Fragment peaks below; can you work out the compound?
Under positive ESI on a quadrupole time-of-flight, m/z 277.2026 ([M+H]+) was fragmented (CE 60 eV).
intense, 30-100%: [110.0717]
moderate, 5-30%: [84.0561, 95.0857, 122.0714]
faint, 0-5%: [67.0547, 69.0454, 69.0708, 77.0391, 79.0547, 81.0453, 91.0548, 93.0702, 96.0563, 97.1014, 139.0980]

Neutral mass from [M+H]+: 277.2026 - 1.0073 = 276.1953 Da.
Of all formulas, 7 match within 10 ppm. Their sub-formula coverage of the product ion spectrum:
C15H24N4O +1.1 ppm, 100%
C12H25FN4O2 -3.0 ppm, 20%
C13H29N2O2P -4.9 ppm, 93%
C14H29ClN2O -5.5 ppm, 17%
C8H21FN10 +6.7 ppm, 90%
C15H24N4O was retained as the molecular formula: +1.1 ppm, RDBE 6, best fragment agreement.
Annotated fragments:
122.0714 C6H8N3+, loss of C9H17NO
110.0717 C5H8N3+, loss of C10H17NO
96.0563 C4H6N3+, loss of C11H19NO
95.0857 C7H11+, loss of C8H14N4O
84.0561 C3H6N3+, loss of C12H19NO
81.0453 C4H5N2+, loss of C11H20N2O
Substructure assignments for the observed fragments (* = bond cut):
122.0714 *CC(C*)c1n[nH]c(C)n1
96.0563 *C(*)c1n[nH]c(C)n1
95.0857 *C1CCCCC1C
84.0561 *c1n[nH]c(C)n1
Confirmed: Cc1nc(C2CN(C(=O)CC3CCCCC3C)C2)n[nH]1 (C15H24N4O).
